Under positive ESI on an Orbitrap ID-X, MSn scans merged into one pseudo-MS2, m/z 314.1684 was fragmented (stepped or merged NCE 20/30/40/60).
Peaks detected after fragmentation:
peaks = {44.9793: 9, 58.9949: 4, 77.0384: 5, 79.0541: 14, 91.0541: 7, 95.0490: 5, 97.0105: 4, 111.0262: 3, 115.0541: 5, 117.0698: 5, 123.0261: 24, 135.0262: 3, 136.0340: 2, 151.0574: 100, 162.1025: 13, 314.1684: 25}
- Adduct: [M+H]+
- Neutral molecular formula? C18H23N3S
- What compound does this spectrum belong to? 1-(PYRIDIN-2-YL)-4-[(4,5,6,7-TETRAHYDRO-1-BENZOTHIOPHEN-3-YL)METHYL]PIPERAZINE
- Structure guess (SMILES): c1ccc(N2CCN(Cc3csc4c3CCCC4)CC2)nc1
